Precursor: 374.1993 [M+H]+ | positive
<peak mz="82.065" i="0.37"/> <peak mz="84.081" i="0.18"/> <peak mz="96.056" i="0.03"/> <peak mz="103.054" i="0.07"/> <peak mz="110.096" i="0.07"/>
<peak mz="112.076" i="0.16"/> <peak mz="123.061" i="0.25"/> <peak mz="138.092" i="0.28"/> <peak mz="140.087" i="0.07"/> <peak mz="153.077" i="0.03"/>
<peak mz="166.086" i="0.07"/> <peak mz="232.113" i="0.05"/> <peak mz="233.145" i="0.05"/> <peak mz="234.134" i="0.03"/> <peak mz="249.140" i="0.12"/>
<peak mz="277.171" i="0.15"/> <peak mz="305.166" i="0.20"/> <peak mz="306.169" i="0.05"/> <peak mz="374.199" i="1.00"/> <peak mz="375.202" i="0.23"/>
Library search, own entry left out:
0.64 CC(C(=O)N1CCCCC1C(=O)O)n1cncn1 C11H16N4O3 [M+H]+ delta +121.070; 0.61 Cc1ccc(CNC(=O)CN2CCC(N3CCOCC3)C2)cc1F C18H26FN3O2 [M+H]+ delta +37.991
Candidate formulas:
C18H31NO5S (-0.7 ppm), C13H30Cl2FN7 (-0.9 ppm), C19H24FN5O2 (+1.7 ppm), C13H26F3N5O4 (-4.5 ppm); 53 CHNOPSFCl formulas within 10 ppm
So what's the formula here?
C19H24FN5O2
Identify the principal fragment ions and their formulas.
305.166 C17H22FN2O2+, 138.092 C8H12NO+, 123.061 C8H8F+, 84.081 C5H10N+, 82.065 C5H8N+
Note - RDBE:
10
Structural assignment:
C1CC(C(=O)NCCc2ccccc2F)CCN1C(=O)C(C)n1cncn1
MS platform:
Bruker timsTOF Pro 2
CE:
stepped 20/40/60 eV
CCS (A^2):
181.5
